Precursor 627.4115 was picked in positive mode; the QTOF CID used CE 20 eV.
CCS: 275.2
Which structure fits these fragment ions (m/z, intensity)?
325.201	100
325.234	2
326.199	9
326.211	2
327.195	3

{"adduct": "[2M+Na]+", "formula": "C17H26N4O"}
